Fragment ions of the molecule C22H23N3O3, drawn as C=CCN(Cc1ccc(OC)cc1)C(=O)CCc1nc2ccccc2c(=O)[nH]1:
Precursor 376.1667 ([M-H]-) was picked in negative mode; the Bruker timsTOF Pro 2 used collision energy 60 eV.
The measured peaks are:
strong (>30%): 171.0563
medium (5-30%): 116.0378 119.0498 146.0607
weak (<5%): 120.0448 144.0319 145.0400
